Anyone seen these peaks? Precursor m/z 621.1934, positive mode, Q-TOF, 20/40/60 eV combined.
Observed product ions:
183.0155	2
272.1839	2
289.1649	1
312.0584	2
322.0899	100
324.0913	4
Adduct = [2M+Na]+
Neutral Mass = 299.1018
Formula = C14H13N5O3
